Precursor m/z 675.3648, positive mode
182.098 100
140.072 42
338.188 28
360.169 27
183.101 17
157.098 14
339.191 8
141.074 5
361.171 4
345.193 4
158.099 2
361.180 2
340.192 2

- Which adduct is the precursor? [2M+H]+
- Based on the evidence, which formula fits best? C20H23N3O2
- Any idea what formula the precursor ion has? C40H47N6O4+
- Substructures: amide; lactam; benzene ring; pyridine
- Annotated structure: CC(NC(=O)CCN1CCCC1=O)c1ccc(-c2cccnc2)cc1
- Instrument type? Bruker timsTOF Pro 2
- Which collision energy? 40 eV
- CCS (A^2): 252.2
